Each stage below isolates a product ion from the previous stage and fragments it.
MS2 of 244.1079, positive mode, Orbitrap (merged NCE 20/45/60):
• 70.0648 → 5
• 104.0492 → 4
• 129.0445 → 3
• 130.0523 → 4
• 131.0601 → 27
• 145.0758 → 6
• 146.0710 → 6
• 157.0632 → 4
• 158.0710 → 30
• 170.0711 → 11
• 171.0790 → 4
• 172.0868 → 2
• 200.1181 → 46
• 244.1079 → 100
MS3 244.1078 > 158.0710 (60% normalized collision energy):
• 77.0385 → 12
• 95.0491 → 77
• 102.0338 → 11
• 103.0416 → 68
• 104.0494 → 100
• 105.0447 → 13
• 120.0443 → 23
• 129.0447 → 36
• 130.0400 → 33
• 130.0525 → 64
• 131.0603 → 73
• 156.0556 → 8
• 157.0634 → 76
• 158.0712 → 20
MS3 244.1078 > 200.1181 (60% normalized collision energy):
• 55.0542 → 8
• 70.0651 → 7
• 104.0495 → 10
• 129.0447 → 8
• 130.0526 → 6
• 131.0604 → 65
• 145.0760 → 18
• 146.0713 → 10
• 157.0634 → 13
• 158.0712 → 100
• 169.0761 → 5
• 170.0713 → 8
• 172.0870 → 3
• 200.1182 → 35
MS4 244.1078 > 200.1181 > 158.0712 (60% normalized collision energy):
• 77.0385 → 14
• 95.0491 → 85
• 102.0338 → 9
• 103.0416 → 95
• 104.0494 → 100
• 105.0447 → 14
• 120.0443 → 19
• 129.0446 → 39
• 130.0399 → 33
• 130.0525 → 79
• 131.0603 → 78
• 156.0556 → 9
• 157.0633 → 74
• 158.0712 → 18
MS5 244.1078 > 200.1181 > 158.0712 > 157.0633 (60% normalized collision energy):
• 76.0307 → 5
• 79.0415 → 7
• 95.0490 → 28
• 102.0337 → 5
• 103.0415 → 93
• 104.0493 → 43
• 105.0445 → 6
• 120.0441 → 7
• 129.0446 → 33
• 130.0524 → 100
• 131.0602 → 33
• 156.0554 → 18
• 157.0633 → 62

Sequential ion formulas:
C13H14N3O2+ -(C4H6O2)-> C9H8N3+
C13H14N3O2+ -(CO2)-> C12H14N3+ -(C3H6)-> C9H8N3+ -(H)-> C9H7N3+
- Which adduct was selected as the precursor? [M+H]+
- Anyone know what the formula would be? C13H13N3O2
- Predicted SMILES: C(=O)(O)C1CCCN1c1ncnc2ccccc12
- Putative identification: 1-(quinazolin-4-yl)pyrrolidine-2-carboxylic acid
